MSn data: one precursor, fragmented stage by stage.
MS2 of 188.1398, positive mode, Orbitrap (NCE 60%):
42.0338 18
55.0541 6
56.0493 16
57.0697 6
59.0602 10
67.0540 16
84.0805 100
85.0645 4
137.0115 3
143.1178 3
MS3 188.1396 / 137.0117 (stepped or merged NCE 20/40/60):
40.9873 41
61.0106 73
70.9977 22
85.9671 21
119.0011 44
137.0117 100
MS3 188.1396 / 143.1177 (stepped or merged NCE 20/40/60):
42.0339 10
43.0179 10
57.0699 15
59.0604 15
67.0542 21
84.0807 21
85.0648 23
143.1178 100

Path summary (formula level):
C8H18N3O2+, minus CH3NO gives C7H15N2O+
{"adduct": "[M+H]+", "formula": "C8H17N3O2", "class": "Carboxylic acids and derivatives / Amino acids, peptides, and analogues", "smiles": "CC(N)=NCCCCC(N)C(=O)O"}
